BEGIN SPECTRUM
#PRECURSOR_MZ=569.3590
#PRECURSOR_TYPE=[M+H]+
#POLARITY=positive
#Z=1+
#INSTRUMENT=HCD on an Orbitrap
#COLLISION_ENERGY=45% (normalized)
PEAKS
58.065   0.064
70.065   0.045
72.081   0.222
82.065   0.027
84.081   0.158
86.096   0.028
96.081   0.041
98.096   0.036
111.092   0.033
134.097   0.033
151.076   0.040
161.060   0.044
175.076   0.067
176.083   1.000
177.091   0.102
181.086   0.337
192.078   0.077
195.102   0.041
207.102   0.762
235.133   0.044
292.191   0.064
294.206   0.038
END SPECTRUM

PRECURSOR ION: C33H49N2O6+
FORMULA: C33H48N2O6
GROUPS: methoxy; tertiary amine; benzene ring
SMILES: COc1cc(C=CCCCN2CCCN(CCCC=Cc3cc(OC)c(OC)c(OC)c3)CC2)cc(OC)c1OC
